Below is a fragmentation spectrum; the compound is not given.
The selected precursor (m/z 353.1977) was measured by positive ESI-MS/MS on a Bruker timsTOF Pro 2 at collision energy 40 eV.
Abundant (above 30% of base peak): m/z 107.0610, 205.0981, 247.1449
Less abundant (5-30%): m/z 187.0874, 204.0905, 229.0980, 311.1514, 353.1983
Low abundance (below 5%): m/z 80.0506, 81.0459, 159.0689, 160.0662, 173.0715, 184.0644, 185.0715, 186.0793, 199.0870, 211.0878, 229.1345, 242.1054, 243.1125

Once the [M+H]+ adduct is accounted for, M = 353.1977 - 1.0073 = 352.1904 Da.
Accurate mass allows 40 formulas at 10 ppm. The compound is C20H24N4O2 (+1.4 ppm, 11 rings plus double bonds).
Given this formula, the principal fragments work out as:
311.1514 C17H19N4O2+, loss of propene (C3H6)
247.1449 C14H19N2O2+, loss of C6H6N2
229.0980 C13H13N2O2+, loss of C7H12N2
211.0878 C13H11N2O+, loss of C7H14N2O
204.0905 C11H12N2O2+, loss of C9H13N2
187.0874 C11H11N2O+, loss of C9H14N2O
184.0644 C11H8N2O+, loss of C9H17N2O
107.0610 C6H7N2+, loss of C14H18N2O2
80.0506 C5H6N+, loss of C15H19N3O2
Interpreted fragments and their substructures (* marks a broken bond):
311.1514 *Oc1cccc2c(N3CCOC(Cn4cccn4)C3)ccnc12
247.1449 *OCCN(*)c1ccnc2c(OCCC)cccc12
229.0980 *Oc1cccc2c(N3CCOC(*)C3)ccnc12
211.0878 *c1cccc2c(N3CCOC(*)C3)ccnc12
The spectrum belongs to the C20H24N4O2 compound CCCOc1cccc2c(N3CCOC(Cn4cccn4)C3)ccnc12.
